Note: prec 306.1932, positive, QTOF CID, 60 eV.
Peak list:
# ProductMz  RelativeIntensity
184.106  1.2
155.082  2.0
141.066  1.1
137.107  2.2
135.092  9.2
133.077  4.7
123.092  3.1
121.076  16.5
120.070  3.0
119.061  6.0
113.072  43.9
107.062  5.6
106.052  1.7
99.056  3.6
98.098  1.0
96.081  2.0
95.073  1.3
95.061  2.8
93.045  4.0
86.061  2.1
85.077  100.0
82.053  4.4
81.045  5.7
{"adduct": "[M+H]+", "formula": "C15H23N5O2", "groups": "amide; lactam; tertiary amine; piperazine; imidazole", "name": "4-{2-[({5H,6H,7H,8H-imidazo[1,2-a]pyridin-6-yl}methyl)(methyl)amino]acetyl}piperazin-2-one", "smiles": "N(C)(CC(=O)N1CCNC(=O)C1)CC1CCc2nccn2C1"}
